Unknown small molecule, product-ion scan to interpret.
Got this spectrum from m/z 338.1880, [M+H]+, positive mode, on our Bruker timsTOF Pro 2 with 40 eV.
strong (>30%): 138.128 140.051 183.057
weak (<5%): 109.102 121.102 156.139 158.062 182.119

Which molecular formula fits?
C17H24FN3O3
Structural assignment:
COc1ccnc(CNC(=O)N2CCC3(O)CCCCC3C2)c1F
Common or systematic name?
N-[(3-fluoro-4-methoxypyridin-2-yl)methyl]-4a-hydroxy-decahydroisoquinoline-2-carboxamide
